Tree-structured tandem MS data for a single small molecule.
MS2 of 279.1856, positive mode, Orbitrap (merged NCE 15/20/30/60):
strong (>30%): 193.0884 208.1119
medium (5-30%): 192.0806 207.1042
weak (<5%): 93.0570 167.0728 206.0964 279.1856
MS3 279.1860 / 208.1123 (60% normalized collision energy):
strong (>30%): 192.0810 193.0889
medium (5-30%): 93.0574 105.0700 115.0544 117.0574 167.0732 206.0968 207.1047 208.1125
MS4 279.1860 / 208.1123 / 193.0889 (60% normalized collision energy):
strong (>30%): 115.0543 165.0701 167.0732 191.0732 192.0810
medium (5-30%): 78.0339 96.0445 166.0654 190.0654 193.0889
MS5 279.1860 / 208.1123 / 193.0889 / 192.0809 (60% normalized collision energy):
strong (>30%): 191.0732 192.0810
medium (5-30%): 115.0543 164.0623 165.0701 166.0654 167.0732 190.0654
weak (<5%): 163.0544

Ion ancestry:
C19H23N2+, minus C4H9N gives C15H14N+, minus CH3 gives C14H11N+, minus H gives C14H10N+
{"adduct": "[M+H]+", "formula": "C19H22N2", "smiles": "C(C=C(c1ccc(C)cc1)c1ccccn1)N1CCCC1", "name": "triprolidine"}
